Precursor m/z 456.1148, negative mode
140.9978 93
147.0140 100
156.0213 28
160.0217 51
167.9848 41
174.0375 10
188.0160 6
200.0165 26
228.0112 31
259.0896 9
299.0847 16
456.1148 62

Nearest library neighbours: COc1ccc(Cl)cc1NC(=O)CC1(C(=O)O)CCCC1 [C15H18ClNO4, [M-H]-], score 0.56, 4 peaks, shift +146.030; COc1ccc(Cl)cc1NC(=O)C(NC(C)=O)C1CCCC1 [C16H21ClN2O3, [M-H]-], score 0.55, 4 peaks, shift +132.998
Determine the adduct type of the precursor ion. [M-H]-
What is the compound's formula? C23H24ClN3O3S
2D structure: COc1ccc(Cl)cc1NC(=O)CSc1cn(CC(=O)N2CCCC2)c2ccccc12
MS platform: Orbitrap ID-X
CE: NCE 20/45/60 merged
